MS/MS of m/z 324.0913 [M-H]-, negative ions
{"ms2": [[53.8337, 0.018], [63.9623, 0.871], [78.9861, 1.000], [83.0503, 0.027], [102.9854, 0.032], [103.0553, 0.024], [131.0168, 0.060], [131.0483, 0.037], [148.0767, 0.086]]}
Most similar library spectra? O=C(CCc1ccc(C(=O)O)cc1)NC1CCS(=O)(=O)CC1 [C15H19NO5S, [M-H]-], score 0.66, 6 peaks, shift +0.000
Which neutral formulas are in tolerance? C15H19NO5S (+0.6 ppm), C14H17FN3O3P (-1.8 ppm), C7H19Cl2F2N7O (-3.2 ppm); 58 CHNOPSFCl formulas within 10 ppm
Formula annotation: C15H19NO5S
Assigned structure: C(CC(=O)NC1(C)CCS(=O)(=O)C1)c1ccc(C(=O)O)cc1
MS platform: Bruker timsTOF Pro 2
CE: 60 eV
Collision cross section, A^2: 175.5
